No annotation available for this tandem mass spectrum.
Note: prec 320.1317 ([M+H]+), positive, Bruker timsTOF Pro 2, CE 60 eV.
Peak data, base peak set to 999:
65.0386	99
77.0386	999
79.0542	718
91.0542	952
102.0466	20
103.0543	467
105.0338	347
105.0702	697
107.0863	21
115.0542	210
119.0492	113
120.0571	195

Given [M+H]+, one obtains M = 320.1317 - 1.0073 = 319.1244 Da.
formula_candidates=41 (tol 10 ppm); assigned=C17H21NO3S; error=+0.7 ppm; rdbe=8
Top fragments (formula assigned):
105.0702 C8H9+, loss of C9H13NO3S
103.0543 C8H7+, loss of C9H15NO3S
91.0542 C7H7+, loss of C10H15NO3S; benzyl/tropylium
79.0542 C6H7+, loss of C11H15NO3S
77.0386 C6H5+, loss of C11H17NO3S; phenyl
Matched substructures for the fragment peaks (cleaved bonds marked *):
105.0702 *CCc1ccccc1
103.0543 *CCc1ccccc1
91.0542 *Cc1ccccc1
79.0542 *c1ccccc1
Answer: C17H21NO3S, COc1ccc(S(=O)(=O)NCCc2ccccc2)c(C)c1C
